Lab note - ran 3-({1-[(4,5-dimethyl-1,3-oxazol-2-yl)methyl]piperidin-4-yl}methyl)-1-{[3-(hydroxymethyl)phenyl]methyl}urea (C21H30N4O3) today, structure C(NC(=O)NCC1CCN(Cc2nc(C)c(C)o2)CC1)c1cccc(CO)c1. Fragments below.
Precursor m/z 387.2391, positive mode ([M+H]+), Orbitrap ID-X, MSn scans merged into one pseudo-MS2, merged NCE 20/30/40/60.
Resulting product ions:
43.0179	128	C2H3O+
67.0542	199	C5H7+
110.0601	652	C6H8NO+
110.0963	255	C7H12N+
141.1022	308	C7H13N2O+
153.1023	999	C8H13N2O+
250.1551	936	C13H20N3O2+
290.1865	188	C16H24N3O2+
